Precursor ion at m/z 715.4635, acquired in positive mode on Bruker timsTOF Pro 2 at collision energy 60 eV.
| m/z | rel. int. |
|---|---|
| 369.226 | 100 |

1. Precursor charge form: [2M+Na]+
2. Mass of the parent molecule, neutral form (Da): 346.2369
3. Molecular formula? C19H30N4O2
